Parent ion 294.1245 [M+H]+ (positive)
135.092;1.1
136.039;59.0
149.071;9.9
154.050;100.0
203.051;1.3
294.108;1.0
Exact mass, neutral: 293.1164. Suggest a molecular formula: C17H15N3O2. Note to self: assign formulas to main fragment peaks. 149.071 C8H9N2O+, 136.039 C7H6NO2+. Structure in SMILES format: CN(C(=O)c1cccn(C)c1=O)c1ccc2ccccc2n1. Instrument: Orbitrap ID-X. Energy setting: NCE 30%.
